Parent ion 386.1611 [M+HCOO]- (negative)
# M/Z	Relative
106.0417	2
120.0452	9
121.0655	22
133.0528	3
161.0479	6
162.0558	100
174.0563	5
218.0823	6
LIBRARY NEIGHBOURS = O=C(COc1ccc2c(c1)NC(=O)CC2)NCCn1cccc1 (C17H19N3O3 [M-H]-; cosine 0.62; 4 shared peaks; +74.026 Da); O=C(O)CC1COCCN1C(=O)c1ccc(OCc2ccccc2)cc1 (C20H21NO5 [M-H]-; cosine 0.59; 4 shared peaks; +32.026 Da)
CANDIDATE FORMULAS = C20H23NO4 (+0.6 ppm), C13H29ClN3O3P (-1.8 ppm), C18H28FNS2 (-5.3 ppm); 41 CHNOPSFCl formulas within 10 ppm
FORMULA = C20H23NO4
PRECURSOR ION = C21H24NO6-
GROUPS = lactam, alcohol, benzene ring
SMILES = CCc1cccc(OCC(O)COc2ccc3c(c2)NC(=O)CC3)c1
NAME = 7-[3-(3-ethylphenoxy)-2-hydroxypropoxy]-1,2,3,4-tetrahydroquinolin-2-one
INSTRUMENT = Bruker timsTOF Pro 2
COLLISION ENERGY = 40 eV
CCS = 205.6
